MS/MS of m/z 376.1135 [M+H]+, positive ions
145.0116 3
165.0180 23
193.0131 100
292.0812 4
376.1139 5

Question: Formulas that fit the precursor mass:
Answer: C18H18FN3O3S (+2.5 ppm), C15H23Cl2N5S (+2.9 ppm), C9H17F3N7O4P (+8.1 ppm), C13H23ClFNO8 (-9.1 ppm); 117 CHNOPSFCl formulas within 10 ppm
Question: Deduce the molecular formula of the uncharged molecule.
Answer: C18H18FN3O3S
Question: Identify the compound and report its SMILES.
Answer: COC1CC(c2nnc(C)o2)N(C(=O)c2sc3ccc(F)cc3c2C)C1
Question: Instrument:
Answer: Bruker timsTOF Pro 2
Question: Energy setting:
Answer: stepped 20/40/60 eV
Question: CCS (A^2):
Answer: 187.3
